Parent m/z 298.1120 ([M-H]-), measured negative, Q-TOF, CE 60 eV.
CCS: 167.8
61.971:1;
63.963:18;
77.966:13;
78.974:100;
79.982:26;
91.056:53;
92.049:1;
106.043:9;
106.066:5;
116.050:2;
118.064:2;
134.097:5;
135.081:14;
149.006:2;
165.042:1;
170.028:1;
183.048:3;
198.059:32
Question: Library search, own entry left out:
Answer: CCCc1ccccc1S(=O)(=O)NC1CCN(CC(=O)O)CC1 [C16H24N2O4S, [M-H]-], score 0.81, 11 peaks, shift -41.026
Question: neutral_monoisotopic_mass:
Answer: 299.1191
Question: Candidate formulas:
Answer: C14H21NO4S (+0.5 ppm), C15H17N5S (-4.0 ppm), C11H19F2NO6 (+4.1 ppm), C11H20ClF2N3O2 (-6.5 ppm), C10H23ClN3O3P (+9.1 ppm); 29 CHNOPSFCl formulas within 10 ppm
Question: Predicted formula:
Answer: C14H21NO4S
Question: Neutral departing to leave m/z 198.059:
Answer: C5H8O2
Question: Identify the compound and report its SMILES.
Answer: CCCc1ccccc1S(=O)(=O)NC(C(=O)O)C(C)C
